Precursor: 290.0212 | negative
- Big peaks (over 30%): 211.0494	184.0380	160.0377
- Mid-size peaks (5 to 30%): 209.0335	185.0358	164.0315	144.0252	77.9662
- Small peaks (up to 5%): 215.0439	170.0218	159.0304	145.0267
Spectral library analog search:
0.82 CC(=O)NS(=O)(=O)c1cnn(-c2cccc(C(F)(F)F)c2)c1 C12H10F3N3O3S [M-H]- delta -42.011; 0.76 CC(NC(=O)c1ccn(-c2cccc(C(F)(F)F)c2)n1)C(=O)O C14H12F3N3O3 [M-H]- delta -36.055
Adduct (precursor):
[M-H]-
Monoisotopic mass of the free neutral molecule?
291.0289
Possible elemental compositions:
C10H8F3N3O2S (-1.6 ppm), C12H6FN3O5 (-2.3 ppm), C8H2F5N7 (-2.4 ppm), C14H10ClNO4 (-4.7 ppm); 55 CHNOPSFCl formulas within 10 ppm
Neutral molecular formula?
C10H8F3N3O2S
Formula, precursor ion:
C10H7F3N3O2S-
Exercise: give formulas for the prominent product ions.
211.0494 C10H6F3N2-; 209.0335 C10H4F3N2-; 145.0267 C7H4F3-; 77.9662 NO2S-
Compute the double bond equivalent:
7
Putative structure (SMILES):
NS(=O)(=O)c1cnn(-c2cccc(C(F)(F)F)c2)c1
Instrument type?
Bruker timsTOF Pro 2
Which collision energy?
40 eV
CCS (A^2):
162.2
